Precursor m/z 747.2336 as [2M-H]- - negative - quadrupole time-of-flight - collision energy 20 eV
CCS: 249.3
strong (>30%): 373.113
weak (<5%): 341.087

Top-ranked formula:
C15H17F3N4O4
Which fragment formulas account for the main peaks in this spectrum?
373.113 C15H16F3N4O4-
Functional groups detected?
ester, amide, methoxy, pyrazole, pyrimidine, trifluoromethyl
Identity:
methyl 2-(2-{5,7-dimethyl-2-oxo-1H,2H-pyrazolo[1,5-a]pyrimidin-6-yl}acetamido)-4,4,4-trifluorobutanoate
Propose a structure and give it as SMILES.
COC(=O)C(CC(F)(F)F)NC(=O)Cc1c(C)nc2cc(=O)[nH]n2c1C
